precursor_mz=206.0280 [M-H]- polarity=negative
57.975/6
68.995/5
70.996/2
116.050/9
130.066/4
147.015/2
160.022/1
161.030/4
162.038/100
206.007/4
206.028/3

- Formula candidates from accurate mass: C10H9NO2S (-0.6 ppm), C4H8F3NO5 (-0.9 ppm), C8H3F2N5 (-1.8 ppm), C5H10ClN5S (+3.5 ppm), C7H7F2NO4 (+4.6 ppm)
- Predicted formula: C10H9NO2S
- Can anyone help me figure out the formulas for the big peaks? 162.038 C9H8NS-; 161.030 C9H7NS-
- Which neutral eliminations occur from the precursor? CO2 (carbon dioxide) to 162.038
- Predicted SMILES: C(=O)(O)c1sc2nc(C)ccc2c1C
- Instrument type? Orbitrap ID-X, MSn scans merged into one pseudo-MS2
- Collision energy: merged NCE 15/20/40/60
